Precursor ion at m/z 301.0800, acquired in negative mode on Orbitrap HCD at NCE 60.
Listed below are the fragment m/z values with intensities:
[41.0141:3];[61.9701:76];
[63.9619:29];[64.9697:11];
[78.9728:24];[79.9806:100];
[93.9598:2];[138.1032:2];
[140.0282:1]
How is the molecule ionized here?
[M-H]-
What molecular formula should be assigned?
C11H18N4O2S2
Groups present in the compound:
sulfonamide; piperidine
What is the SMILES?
NS(=O)(=O)CC1CCCN(c2nc(C3CC3)ns2)C1
